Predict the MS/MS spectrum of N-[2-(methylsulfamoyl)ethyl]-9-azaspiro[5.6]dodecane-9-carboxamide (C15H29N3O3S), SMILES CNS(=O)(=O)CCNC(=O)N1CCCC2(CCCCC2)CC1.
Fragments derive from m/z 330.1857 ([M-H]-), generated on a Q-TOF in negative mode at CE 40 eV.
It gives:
63.963 4
64.971 5
78.986 19
92.990 42
93.997 58
108.013 100
163.017 3
Collision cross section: 180.2
